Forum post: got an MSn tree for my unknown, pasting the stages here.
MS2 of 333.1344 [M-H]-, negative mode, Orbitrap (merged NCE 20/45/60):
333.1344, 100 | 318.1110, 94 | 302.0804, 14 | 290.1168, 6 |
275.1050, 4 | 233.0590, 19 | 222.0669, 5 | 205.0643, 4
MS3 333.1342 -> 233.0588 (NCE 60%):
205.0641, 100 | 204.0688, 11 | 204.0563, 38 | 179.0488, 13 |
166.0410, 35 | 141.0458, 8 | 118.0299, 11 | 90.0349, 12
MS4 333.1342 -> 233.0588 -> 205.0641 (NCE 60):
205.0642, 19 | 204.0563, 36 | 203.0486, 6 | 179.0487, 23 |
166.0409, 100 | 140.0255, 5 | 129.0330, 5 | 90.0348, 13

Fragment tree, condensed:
C19H17N4O2- -(C5H10NO)-> C14H7N3O- -(CO)-> C13H7N3-
1. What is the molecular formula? C19H18N4O2
2. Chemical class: Organoheterocyclic compounds > Benzimidazoles > Phenylbenzimidazoles
3. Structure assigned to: pimobendan
4. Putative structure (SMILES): C1(C)CC(=O)NN=C1c1ccc2nc(-c3ccc(OC)cc3)[nH]c2c1
